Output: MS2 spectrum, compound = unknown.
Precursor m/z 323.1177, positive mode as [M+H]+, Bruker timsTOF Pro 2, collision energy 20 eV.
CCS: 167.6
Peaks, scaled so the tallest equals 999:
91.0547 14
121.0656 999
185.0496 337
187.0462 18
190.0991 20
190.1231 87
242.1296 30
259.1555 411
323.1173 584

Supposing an [M+H]+ ion, M works out to 323.1177 - 1.0073 = 322.1104 Da.
Within 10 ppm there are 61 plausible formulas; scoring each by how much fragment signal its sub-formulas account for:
C14H18N4O3S +1.4 ppm, 100%
C11H19FN4O4S -2.1 ppm, 100%
C12H23N2O4PS -3.7 ppm, 100%
Fragment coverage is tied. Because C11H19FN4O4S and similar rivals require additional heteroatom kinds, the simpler C14H18N4O3S is chosen (+1.4 ppm; RDBE 8).
Reading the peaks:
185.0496 C6H9N4OS+, loss of C8H10O2
121.0656 C8H9O+, loss of C6H10N4O2S
Confirmed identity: 1-(3-methoxyphenyl)-N-{5H,6H,7H,8H-[1,2,4]triazolo[1,5-a]pyridin-8-yl}methanesulfonamide, C14H18N4O3S, COc1cccc(CS(=O)(=O)NC2CCCn3ncnc32)c1
Closely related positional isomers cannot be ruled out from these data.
